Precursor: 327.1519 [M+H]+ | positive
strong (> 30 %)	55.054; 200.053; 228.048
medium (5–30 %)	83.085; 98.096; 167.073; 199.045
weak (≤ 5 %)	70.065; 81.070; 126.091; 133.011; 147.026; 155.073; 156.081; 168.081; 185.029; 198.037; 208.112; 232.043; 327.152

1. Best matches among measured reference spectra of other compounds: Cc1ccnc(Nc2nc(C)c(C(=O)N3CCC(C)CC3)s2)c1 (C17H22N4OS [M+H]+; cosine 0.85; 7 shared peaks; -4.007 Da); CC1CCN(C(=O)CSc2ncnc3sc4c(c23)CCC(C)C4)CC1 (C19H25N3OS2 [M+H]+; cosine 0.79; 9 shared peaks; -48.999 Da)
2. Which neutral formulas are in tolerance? C14H22F4N2S (+2.0 ppm), C19H22N2OS (-2.0 ppm), C10H22N4O8 (+2.6 ppm), C10H21F2N6O2P (+4.5 ppm); 21 CHNOPSFCl formulas within 5 ppm
3. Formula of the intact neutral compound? C19H22N2OS
4. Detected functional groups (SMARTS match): amide; benzene ring; thiazole
5. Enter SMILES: O=C(c1ccc(-c2csc(C3CC3)n2)cc1)N1CCCCCC1
6. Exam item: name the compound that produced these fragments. 1-[4-(2-CYCLOPROPYL-1,3-THIAZOL-4-YL)BENZOYL]AZEPANE
7. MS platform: Orbitrap ID-X
8. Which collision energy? NCE 60%
